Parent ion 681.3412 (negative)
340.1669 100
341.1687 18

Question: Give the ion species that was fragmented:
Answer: [2M-H]-
Question: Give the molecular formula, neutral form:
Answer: C19H23N3O3
Question: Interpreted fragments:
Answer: 340.1669 C19H22N3O3-
Question: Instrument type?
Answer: Bruker timsTOF Pro 2
Question: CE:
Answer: 20 eV
Question: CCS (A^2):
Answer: 269.3
